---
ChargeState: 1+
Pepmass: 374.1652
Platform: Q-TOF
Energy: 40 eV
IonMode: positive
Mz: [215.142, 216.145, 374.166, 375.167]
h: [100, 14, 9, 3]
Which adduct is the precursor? [M+H]+
Candidate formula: C18H23N5O2S
2D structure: c1c(NS(=O)(=O)c2cnn(CC)c2)ccc2[nH]c(C3CCCCC3)nc12
